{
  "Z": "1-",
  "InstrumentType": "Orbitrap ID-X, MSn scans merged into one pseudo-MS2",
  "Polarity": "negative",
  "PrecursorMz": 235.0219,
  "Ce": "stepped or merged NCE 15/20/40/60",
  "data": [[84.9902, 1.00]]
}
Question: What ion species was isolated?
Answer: [M-H]-
Question: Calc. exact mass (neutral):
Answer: 236.0296
Question: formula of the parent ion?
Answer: C9H6F3O4-
Question: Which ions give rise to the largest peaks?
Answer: 84.9902 CF3O-
Question: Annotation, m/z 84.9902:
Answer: CF3O-
Question: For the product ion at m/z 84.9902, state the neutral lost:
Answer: C8H6O3
Question: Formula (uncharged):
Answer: C9H7F3O4
Question: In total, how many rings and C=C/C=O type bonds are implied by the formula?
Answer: 5
Question: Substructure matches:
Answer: carboxylic acid, methoxy, benzene ring, trifluoromethyl
Question: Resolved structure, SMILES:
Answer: COc1ccc(OC(F)(F)F)c(C(=O)O)c1
Question: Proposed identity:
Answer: 5-methoxy-2-(trifluoromethoxy)benzoic acid
